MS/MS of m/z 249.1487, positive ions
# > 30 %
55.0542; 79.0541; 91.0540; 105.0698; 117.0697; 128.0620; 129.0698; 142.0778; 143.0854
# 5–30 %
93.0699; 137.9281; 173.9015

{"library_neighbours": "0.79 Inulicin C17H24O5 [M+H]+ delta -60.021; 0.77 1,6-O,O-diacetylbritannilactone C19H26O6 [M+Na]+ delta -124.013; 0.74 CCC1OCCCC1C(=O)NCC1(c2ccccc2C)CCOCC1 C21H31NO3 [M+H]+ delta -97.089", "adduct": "[M+H]+", "candidate_formulas": "C15H20O3 (+0.7 ppm), C8H20N6OS (-2.0 ppm), C12H21FO4 (-3.9 ppm); 6 CHNOPSFCl formulas within 5 ppm", "formula": "C15H20O3", "class": "Lipids and lipid-like molecules > Prenol lipids > Terpene lactones", "smiles": "C=C1C(=O)OC23C1CCC(C)C2CCC1(C)OC13", "name": "Arteannuin B", "reported_from": "Artemisia annua, Artemisia carvifolia and 1 more", "instrument": "Orbitrap ID-X", "collision_energy": "60% (normalized)"}
